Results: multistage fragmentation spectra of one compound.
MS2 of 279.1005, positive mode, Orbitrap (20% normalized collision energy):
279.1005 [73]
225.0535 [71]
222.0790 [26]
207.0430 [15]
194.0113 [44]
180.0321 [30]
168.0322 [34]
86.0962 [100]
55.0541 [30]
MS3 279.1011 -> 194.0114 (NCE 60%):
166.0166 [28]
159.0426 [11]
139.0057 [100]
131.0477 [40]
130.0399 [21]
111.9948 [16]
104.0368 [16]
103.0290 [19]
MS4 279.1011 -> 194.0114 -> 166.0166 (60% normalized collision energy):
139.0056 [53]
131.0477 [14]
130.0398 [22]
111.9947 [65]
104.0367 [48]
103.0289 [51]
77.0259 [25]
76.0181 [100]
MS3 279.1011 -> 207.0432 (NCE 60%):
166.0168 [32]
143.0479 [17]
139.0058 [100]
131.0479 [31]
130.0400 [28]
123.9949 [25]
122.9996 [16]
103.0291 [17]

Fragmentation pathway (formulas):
C13H16ClN4O+ -(C5H11N)-> C8H5ClN3O+ -(CO)-> C7H5ClN3+
C13H16ClN4O+ -(C4H8O)-> C9H8ClN4+
Q: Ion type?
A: [M+H]+
Q: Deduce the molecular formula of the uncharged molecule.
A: C13H15ClN4O
Q: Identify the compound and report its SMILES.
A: c12cn[nH]c1c(NC(=O)N(C)CC1CC1)ccc2Cl
